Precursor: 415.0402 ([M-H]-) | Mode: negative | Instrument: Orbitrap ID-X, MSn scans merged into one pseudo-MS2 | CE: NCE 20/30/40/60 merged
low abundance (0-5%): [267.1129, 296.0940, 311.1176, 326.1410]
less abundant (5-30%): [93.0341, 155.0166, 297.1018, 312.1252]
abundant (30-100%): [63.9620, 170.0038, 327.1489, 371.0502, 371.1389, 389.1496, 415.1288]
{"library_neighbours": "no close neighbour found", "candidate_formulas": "C19H14Cl2F4N2 (+1.1 ppm), C18H19F2O3PS2 (-1.6 ppm), C21H17ClO5S (-2.5 ppm), C10H18ClF4N4O3PS (+3.1 ppm); 153 CHNOPSFCl formulas within 5 ppm", "formula": "C21H17ClO5S", "fragments": "371.0502 C20H16ClO3S-; 170.0038 C7H6O3S-; 63.9620 O2S-", "neutral_losses": "CO2 (carbon dioxide) to 371.0502", "rdbe": "13", "smiles": "O=C(O)CS(=O)(=O)c1ccc(OCc2cccc(-c3ccccc3Cl)c2)cc1", "name": "FAA1 agonist-1"}
